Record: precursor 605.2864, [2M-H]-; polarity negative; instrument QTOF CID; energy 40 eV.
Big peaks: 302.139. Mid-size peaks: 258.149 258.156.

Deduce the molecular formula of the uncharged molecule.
C17H21NO4
Putative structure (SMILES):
COc1cccc(C2CC2C(=O)N2CCC(C)(C(=O)O)C2)c1
